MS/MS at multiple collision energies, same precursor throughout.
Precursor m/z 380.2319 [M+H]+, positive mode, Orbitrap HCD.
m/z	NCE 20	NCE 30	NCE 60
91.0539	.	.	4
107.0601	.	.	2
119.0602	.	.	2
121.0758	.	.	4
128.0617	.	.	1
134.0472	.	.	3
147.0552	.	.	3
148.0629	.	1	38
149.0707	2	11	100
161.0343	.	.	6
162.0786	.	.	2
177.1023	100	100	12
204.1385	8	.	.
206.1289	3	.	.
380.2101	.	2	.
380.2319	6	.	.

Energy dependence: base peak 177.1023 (C10H13N2O+) at low CE -> 149.0707 (C8H9N2O+) at high CE.
Q: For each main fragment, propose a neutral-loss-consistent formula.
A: 177.1023 C10H13N2O+, 149.0707 C8H9N2O+, 148.0629 C8H8N2O+
Q: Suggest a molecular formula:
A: C23H29N3O2
Q: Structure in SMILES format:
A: CCN(C)c1ccccc1NC(=O)N1CC2(CCOCC2)C1c1ccccc1
